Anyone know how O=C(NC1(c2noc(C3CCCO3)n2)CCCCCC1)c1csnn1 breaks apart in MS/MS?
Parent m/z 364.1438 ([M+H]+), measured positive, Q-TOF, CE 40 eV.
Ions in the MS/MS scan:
- major: 95.0859; 137.1076
- moderate: 71.0495; 93.0703; 112.1123; 120.0810; 168.0844; 235.1444
Collision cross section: 185.3
